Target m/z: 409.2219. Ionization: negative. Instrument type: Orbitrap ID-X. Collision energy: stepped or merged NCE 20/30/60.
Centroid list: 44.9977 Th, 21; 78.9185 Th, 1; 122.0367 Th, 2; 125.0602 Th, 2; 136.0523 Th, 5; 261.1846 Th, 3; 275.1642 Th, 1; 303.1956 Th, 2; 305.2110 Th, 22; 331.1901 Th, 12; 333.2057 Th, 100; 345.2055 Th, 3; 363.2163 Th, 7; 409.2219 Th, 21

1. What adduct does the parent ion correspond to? [M+HCOO]-
2. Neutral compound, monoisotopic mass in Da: 364.2250
3. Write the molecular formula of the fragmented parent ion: C22H33O7-
4. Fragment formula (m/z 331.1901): C20H27O4-
5. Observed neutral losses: CH2O2 (formic acid from the adduct) to 363.2163
6. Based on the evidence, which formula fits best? C21H32O5
7. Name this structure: Tetrahydrocortisone
8. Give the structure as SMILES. CC12CCC(O)CC1CCC1C2C(=O)CC2(C)C1CCC2(O)C(=O)CO
